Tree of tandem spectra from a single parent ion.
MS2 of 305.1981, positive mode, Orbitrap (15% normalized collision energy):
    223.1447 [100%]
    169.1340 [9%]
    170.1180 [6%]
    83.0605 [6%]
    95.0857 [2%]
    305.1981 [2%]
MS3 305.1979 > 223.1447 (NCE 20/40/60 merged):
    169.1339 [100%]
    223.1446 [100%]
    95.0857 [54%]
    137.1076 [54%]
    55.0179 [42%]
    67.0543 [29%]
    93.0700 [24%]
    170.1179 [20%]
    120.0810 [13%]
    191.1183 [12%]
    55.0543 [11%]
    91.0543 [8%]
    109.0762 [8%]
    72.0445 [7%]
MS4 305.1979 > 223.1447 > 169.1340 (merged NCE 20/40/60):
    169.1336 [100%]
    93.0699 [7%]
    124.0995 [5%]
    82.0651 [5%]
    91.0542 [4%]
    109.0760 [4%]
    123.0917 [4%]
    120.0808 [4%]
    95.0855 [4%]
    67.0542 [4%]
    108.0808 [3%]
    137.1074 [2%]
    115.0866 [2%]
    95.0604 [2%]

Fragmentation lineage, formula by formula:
C16H25N4O2+ -(C4H6N2)-> C12H19N2O2+ -(C3H2O)-> C9H17N2O+
Q: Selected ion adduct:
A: [M+H]+
Q: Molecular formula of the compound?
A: C16H24N4O2
Q: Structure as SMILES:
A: COCC1(c2noc(CCn3cc(C)cn3)n2)CCCCC1
